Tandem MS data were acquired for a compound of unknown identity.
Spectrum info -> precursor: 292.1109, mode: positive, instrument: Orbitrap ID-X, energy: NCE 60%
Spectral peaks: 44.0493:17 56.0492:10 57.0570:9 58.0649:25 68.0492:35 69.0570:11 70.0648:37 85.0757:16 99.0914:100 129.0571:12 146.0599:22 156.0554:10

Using [M+H]+, the arithmetic 292.1109 - 1.0073 gives 291.1036 Da for M.
Candidates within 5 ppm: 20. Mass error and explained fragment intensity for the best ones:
C9H18ClN7S +1.1 ppm, 93%
C14H17N3O2S -1.8 ppm, 100%
C11H15F2N3O4 +1.9 ppm, 86%
C12H11F2N7 -2.7 ppm, 93%
Note: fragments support C14H17N3O2S best. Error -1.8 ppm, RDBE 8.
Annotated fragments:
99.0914 C5H11N2+, loss of C9H7NO2S
70.0648 C4H8N+, loss of C10H10N2O2S
68.0492 C4H6N+, loss of C10H12N2O2S
58.0649 C3H8N+, loss of C11H10N2O2S
44.0493 C2H6N+, loss of C12H12N2O2S
Taken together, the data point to Fasudil (C14H17N3O2S; O=S(=O)(c1cccc2cnccc12)N1CCCNCC1).
